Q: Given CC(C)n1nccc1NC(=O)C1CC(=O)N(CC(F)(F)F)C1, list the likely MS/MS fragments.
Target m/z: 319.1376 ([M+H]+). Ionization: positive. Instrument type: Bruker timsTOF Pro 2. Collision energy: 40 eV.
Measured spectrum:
above 30% of base peak: [112.037,120.056,138.067,166.062]
5-30%: [84.056,92.031,148.051,259.080]
Collision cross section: 164.3
